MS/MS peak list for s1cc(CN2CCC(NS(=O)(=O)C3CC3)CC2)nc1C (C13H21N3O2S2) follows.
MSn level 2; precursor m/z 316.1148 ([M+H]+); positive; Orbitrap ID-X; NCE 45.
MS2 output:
#m/z;intensité
112.0212;1000
70.9946;151
195.0950;96
130.0318;58
82.0648;48
141.0479;43
